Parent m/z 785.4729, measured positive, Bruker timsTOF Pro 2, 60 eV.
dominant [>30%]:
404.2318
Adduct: [2M+Na]+
Formula: C23H31N3O2
Precursor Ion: C46H62N6NaO4+
Fragments: 404.2318 C23H31N3NaO2+
